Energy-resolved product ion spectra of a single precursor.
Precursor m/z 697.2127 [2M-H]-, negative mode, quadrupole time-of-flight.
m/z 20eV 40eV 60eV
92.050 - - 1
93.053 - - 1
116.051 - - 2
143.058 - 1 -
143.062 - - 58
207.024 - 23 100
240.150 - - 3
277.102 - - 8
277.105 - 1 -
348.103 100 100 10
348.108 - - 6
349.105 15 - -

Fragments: 207.024 C9H7N2O2S-, 143.062 C9H7N2-
Formula: C16H19N3O4S
Smiles: CC1CCCN(S(=O)(=O)c2cnn(-c3ccccc3)c2)C1C(=O)O
